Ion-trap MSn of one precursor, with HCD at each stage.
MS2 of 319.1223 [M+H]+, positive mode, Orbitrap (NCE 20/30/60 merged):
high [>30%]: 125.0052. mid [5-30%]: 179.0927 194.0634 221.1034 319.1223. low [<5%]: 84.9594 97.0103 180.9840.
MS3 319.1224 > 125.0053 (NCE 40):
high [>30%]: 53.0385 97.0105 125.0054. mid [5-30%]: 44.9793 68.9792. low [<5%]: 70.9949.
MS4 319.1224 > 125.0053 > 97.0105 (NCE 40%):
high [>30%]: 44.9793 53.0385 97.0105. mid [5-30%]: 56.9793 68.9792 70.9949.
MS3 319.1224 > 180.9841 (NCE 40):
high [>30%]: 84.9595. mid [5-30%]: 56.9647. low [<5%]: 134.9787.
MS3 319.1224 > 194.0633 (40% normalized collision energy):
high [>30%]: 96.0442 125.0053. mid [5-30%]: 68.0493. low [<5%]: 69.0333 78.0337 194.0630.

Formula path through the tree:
C15H19N4O2S+ -(C9H14N4O)-> C6H5OS+ -(CO)-> C5H5S+
C15H19N4O2S+ -(C5H7N3O)-> C10H12NOS+
{"formula": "C15H18N4O2S", "smiles": "CC(=O)Nc1cnn(C2CCN(C(=O)c3cc(C)cs3)C2)c1"}
